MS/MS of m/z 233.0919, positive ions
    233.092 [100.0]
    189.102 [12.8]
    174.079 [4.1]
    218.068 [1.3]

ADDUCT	[M+H]+
CANDIDATE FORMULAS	C12H12N2O3 (-0.7 ppm), C9H16ClF3O (+1.9 ppm), C6H13N6O2P (+3.7 ppm), C7H12F4N2O2 (+4.9 ppm); 8 CHNOPSFCl formulas within 5 ppm
FORMULA	C12H12N2O3
SMILES	COc1ccccc1-n1ncc(C(=O)O)c1C
NAME	1-(2-methoxyphenyl)-5-methyl-1H-pyrazole-4-carboxylic acid
INSTRUMENT	Orbitrap ID-X
COLLISION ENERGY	NCE 20
